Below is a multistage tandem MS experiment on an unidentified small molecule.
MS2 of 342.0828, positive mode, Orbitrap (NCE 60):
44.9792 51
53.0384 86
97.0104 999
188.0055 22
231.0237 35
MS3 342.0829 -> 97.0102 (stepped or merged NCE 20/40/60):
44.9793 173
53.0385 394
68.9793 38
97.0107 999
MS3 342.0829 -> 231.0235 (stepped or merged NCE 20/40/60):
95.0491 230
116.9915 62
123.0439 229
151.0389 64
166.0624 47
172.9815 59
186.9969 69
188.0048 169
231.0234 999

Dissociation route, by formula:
C15H20NO4S2+ -(C10H15NO4S)-> C5H5S+
Question: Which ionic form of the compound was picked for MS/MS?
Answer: [M+H]+
Question: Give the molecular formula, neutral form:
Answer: C15H19NO4S2
Question: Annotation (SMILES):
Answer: CCOc1ccc(OCC)c(S(=O)(=O)NCc2cccs2)c1
